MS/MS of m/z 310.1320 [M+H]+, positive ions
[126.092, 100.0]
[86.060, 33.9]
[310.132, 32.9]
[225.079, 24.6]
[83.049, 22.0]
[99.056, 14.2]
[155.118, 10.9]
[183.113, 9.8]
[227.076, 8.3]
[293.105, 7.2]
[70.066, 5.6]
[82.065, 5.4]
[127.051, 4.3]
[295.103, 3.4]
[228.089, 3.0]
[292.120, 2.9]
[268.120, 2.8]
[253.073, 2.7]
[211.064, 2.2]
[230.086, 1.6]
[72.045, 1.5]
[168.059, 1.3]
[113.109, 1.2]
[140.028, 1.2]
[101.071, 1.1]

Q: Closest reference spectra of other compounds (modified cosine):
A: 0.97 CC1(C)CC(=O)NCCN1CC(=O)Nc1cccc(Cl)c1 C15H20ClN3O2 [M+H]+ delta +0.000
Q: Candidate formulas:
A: C15H20ClN3O2 (+1.0 ppm), C9H20F4N3O2P (+5.8 ppm), C8H17ClFN9O (+6.0 ppm), C12H20FNO7 (+7.6 ppm), C18H16FN3O (-9.8 ppm); 34 CHNOPSFCl formulas within 10 ppm
Q: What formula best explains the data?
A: C15H20ClN3O2
Q: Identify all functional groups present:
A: amide, lactam, tertiary amine, benzene ring, aryl chloride
Q: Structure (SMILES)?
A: CC1(C)CC(=O)NCCN1CC(=O)Nc1ccc(Cl)cc1
Q: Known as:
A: N-(4-chlorophenyl)-2-(7,7-dimethyl-5-oxo-1,4-diazepan-1-yl)acetamide
Q: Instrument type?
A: Bruker timsTOF Pro 2
Q: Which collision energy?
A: stepped 20/40/60 eV
Q: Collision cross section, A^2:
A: 175.7
